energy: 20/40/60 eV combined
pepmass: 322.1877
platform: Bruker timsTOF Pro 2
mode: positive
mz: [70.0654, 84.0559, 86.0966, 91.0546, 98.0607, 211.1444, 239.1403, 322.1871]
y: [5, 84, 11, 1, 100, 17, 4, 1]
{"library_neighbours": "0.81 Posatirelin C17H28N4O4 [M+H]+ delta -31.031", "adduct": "[M+H]+", "formula": "C15H23N5O3", "fragments": "239.1403 C12H19N2O3+; 211.1444 C11H19N2O2+; 98.0607 C5H8NO+; 86.0966 C5H12N+; 84.0559 C3H6N3+; 70.0654 C4H8N+", "diagnostic_ions": "86.0966 = leucine/isoleucine immonium; 70.0654 = pyrrolinium (proline/pyrrolidine immonium)", "rdbe": "7", "smiles": "O=C(NC(CC(C)C)C(=O)Nc1cc[nH]n1)C1CCC(=O)N1C"}
